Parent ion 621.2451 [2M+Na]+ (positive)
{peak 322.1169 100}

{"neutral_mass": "299.1270", "formula": "C16H17N3O3", "instrument": "Bruker timsTOF Pro 2", "collision_energy": "20/40/60 eV combined", "ccs": "242.6"}
